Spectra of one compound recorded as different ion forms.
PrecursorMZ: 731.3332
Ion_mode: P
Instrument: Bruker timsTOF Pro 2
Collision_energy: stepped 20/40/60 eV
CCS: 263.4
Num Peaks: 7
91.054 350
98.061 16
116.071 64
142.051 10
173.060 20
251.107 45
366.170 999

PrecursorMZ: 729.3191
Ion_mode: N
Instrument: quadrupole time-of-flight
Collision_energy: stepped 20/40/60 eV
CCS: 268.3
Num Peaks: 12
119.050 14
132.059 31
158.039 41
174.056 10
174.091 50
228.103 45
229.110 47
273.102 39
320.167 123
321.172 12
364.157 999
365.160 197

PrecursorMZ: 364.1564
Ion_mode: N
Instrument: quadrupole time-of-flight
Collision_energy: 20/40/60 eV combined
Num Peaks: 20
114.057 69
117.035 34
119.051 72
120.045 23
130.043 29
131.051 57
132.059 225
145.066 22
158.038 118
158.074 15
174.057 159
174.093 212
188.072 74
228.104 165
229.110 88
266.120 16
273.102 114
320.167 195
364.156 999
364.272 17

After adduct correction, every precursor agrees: 365.1630 from 731.3332 as [2M+H]+; 365.1632 from 729.3191 as [2M-H]-; 365.1637 from 364.1564 as [M-H]-.
Predicted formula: C22H23NO4
Main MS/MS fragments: from the [M-H]- precursor, 320.167 C21H22NO2-, 228.104 C14H14NO2-, 174.093 C11H12NO-, 174.057 C10H8NO2-, 132.059 C9H8O-
Common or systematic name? 1-{2-[4-(benzyloxy)phenyl]cyclopropanecarbonyl}pyrrolidine-3-carboxylic acid
Top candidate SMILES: O=C(O)C1CCN(C(=O)C2CC2c2ccc(OCc3ccccc3)cc2)C1
